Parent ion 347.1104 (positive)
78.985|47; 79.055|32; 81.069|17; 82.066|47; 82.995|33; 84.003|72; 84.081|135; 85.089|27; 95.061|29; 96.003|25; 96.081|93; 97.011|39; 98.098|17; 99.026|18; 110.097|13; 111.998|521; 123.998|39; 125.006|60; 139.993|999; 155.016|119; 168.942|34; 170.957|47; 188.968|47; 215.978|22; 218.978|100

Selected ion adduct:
[M+H]+
Which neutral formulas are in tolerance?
C12H22ClF2N2O3P (+1.9 ppm), C12H16F2N6O2S (+2.2 ppm), C14H22N2O4S2 (+3.0 ppm), C13H25Cl2FN2OS (-5.0 ppm), C19H22O2S2 (-8.7 ppm); 93 CHNOPSFCl formulas within 10 ppm
Neutral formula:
C14H22N2O4S2
Formula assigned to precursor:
C14H23N2O4S2+
Main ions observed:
218.978 C7H7O4S2+; 155.016 C7H7O2S+; 139.993 C6H4O2S+; 111.998 C5H4OS+; 84.081 C5H10N+
Which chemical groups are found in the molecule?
ester, methoxy, secondary amine, sulfonamide, piperidine, thiophene
Resolved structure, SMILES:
CNCC1CCN(S(=O)(=O)c2c(C)csc2C(=O)OC)CC1
MS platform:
Bruker timsTOF Pro 2
Energy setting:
60 eV
Collision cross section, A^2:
171.4
